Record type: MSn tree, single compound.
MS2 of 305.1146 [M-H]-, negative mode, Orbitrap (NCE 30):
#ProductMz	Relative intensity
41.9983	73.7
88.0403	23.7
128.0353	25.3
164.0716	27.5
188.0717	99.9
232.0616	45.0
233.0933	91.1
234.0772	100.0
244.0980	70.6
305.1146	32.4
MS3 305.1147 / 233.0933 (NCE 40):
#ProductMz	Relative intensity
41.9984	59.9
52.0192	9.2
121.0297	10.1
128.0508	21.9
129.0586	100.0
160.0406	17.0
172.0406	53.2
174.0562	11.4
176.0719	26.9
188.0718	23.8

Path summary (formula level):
C15H17N2O5-, minus C3H4O2 gives C12H13N2O3-
What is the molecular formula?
C15H18N2O5
What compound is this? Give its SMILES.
COC(=O)c1ccc2c(c1)CCC(NC(=O)C(C)O)C(=O)N2
